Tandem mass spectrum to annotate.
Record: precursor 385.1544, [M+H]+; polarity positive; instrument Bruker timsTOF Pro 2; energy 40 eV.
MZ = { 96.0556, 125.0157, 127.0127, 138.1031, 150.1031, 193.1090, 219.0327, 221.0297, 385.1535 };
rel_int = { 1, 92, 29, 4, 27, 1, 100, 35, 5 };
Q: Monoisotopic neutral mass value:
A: 384.1465
Q: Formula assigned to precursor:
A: C19H22ClN6O+
Q: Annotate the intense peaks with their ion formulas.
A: 219.0327 C11H8ClN2O+, 150.1031 C8H12N3+, 138.1031 C7H12N3+, 125.0157 C7H6Cl+
Q: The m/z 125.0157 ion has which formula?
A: C7H6Cl+
Q: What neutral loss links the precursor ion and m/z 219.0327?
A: C8H14N4
Q: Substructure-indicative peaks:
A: 125.0157 = chlorobenzyl
Q: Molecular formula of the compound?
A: C19H21ClN6O
Q: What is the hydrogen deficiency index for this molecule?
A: 12
Q: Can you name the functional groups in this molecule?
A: amide; benzene ring; pyrazole; aryl chloride
Q: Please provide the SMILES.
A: O=C(NCc1nnc2n1CCCCC2)c1cnn(Cc2ccccc2Cl)c1
